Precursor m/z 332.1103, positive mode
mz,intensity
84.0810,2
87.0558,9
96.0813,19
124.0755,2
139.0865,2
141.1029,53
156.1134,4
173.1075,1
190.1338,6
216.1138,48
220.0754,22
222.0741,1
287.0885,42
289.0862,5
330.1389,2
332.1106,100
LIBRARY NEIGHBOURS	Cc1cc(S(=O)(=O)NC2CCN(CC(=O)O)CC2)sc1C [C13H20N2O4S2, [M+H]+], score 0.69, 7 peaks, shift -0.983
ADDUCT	[M+H]+
FORMULA	C13H21N3O3S2
FRAGMENTS	287.0885 C12H19N2O2S2+; 220.0754 C7H14N3O3S+; 141.1029 C7H13N2O+; 96.0813 C6H10N+; 87.0558 C3H7N2O+
NEUTRAL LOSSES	CH3NO (formamide (or NH3 + CO)) to 287.0885
DIAGNOSTIC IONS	84.0810 = tetrahydropyridinium (piperidine type)
SMILES	CCc1ccc(S(=O)(=O)NC2CCN(CC(N)=O)CC2)s1
NAME	2-[4-(5-ethylthiophene-2-sulfonamido)piperidin-1-yl]acetamide
INSTRUMENT	Bruker timsTOF Pro 2
COLLISION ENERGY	20 eV
CCS	180.3
